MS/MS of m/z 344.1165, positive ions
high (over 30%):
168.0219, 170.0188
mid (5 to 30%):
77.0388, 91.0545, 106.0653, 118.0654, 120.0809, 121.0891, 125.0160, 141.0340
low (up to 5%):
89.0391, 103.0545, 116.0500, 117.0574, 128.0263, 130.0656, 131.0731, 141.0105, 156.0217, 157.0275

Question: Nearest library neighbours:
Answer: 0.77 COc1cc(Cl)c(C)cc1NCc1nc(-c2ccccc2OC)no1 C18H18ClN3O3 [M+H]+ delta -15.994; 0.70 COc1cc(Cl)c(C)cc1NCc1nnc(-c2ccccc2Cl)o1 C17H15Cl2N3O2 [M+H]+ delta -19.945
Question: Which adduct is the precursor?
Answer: [M+H]+
Question: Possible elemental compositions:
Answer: C18H18ClN3O2 (+1.4 ppm), C8H18F5N5O2S (-2.7 ppm), C14H14ClN9 (+9.2 ppm); 67 CHNOPSFCl formulas within 10 ppm
Question: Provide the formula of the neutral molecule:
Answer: C18H18ClN3O2
Question: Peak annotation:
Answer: 168.0219 C8H7ClNO+, 120.0809 C8H10N+, 118.0654 C8H8N+, 106.0653 C7H8N+, 91.0545 C7H7+
Question: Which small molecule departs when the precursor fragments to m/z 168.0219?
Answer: C10H12N2O
Question: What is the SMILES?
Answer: COc1cc(Cl)c(C)cc1NCc1nc(-c2ccccc2C)no1
Question: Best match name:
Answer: 4-chloro-2-methoxy-5-methyl-N-{[3-(2-methylphenyl)-1,2,4-oxadiazol-5-yl]methyl}aniline
Question: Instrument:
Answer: Bruker timsTOF Pro 2
Question: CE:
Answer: 60 eV
Question: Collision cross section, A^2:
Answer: 184.6
